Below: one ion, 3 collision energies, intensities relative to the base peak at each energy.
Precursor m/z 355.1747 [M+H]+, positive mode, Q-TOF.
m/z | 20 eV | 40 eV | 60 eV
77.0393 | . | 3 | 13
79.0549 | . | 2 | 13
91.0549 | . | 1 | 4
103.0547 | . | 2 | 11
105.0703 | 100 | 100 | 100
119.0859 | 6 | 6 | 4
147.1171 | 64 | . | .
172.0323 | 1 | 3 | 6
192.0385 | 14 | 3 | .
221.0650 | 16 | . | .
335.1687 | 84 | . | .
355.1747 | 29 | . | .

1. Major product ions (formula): 335.1687 C17H21F2N4O+, 221.0650 C7H8F3N4O+, 192.0385 C6H5F3N3O+, 147.1171 C11H15+, 105.0703 C8H9+, 103.0547 C8H7+
2. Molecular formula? C17H21F3N4O
3. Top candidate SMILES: CC(C)Cc1ccccc1CNC(=O)Nc1cn(C)nc1C(F)(F)F
4. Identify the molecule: 3-[1-methyl-3-(trifluoromethyl)-1H-pyrazol-4-yl]-1-{[2-(2-methylpropyl)phenyl]methyl}urea
